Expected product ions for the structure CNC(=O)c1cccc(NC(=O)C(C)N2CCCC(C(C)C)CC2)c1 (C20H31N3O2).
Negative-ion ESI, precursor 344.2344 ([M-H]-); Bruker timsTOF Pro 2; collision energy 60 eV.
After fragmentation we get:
s (above 30% of base peak): 203.084 [C11H11N2O2-] 92.052 [C6H6N-]
m (5-30%): 149.072 [C8H9N2O-] 146.062 [C9H8NO-] 188.059 [C10H8N2O2-] 104.051 [C7H6N-] 175.053 [C9H7N2O2-] 118.067 [C8H8N-]
w (below 5%): 188.062 177.065 [C9H9N2O2-]
Ion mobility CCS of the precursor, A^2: 197.0
